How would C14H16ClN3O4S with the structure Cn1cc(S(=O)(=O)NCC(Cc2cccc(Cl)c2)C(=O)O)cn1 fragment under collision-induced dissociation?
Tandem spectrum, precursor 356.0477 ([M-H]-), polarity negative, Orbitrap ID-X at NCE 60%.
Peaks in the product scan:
s [30-100%]:
77.965 81.045
m [5-30%]:
160.018
